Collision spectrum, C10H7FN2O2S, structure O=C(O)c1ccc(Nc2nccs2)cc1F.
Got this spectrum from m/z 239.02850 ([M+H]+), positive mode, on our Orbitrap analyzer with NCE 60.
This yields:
5–30 %: [111.04754 [C6H6FN+], 122.03977 [C7H5FN+], 174.02448 [C9H6N2S+], 113.03939 [C6H6FO+], 100.00868 [C3H4N2S+], 134.00565, 83.02883, 57.98693, 104.04914, 123.03499, 135.04761, 44.97918]
> 30 %: [58.99473, 74.00557, 193.02288 [C9H6FN2S+], 131.06009]
